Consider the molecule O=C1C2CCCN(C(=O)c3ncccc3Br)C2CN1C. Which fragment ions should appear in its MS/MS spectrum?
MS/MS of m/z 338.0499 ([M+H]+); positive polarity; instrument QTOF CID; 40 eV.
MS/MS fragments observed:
- high: 155.945 [C5H3BrN+]
- mid: 183.940 [C6H3BrNO+], 138.092 [C8H12NO+]
- low: 173.956, 137.108 [C8H13N2+], 96.046 [C5H6NO+]
CCS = 163.1
